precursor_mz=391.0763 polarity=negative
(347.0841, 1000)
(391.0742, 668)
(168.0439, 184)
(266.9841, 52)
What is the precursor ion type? [M-H]-. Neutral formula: C21H16N2O4S. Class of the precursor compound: Organoheterocyclic compounds / Thienopyrimidines. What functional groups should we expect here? carboxylic acid; benzene ring; furan; thiophene; pyrimidine. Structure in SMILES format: O=C(O)c1cccc(-c2ccc(-c3nc4sc5c(c4c(=O)[nH]3)CCCC5)o2)c1. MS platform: Orbitrap ID-X. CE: merged NCE 20/30/60.
